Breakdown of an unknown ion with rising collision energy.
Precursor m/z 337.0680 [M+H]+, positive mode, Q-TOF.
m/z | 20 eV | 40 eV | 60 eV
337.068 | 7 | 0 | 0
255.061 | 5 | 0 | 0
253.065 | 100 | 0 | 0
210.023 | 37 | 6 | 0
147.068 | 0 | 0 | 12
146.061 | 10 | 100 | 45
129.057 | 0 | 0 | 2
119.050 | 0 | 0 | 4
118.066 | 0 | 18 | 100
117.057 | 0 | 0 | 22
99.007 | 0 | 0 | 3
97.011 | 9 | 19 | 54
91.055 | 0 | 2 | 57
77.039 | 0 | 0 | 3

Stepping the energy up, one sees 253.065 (C11H13N2O3S+) lose its lead to 118.066 (C8H8N+).
For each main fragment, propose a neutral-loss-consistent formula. 253.065 C11H13N2O3S+; 210.023 C9H8NO3S+; 147.068 C9H9NO+; 146.061 C9H8NO+; 118.066 C8H8N+; 117.057 C8H7N+; 97.011 C5H5S+; 91.055 C7H7+. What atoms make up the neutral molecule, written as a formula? C15H16N2O3S2. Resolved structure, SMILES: CN(Cc1ccsc1)S(=O)(=O)c1ccc2c(c1)C(=O)NCC2.
